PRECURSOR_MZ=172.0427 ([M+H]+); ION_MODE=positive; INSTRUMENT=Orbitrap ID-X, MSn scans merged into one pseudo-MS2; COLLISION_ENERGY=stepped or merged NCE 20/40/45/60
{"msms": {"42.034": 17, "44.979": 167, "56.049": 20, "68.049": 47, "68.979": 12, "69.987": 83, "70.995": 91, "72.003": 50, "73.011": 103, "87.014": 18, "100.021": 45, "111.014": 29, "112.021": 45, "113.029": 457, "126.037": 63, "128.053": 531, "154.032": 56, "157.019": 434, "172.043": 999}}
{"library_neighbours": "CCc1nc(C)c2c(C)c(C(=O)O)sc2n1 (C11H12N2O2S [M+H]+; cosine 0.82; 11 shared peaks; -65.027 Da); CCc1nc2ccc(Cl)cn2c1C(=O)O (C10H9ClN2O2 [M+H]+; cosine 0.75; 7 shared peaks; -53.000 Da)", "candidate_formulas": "C7H9NO2S (+0.1 ppm), C5H3F2N5 (-1.3 ppm)", "formula": "C7H9NO2S", "fragments": "157.019 C6H7NO2S+; 154.032 C7H8NOS+; 128.053 C6H10NS+; 126.037 C6H8NS+; 113.029 C5H7NS+", "groups": "carboxylic acid, thiazole", "smiles": "CCc1nc(C)c(C(=O)O)s1"}
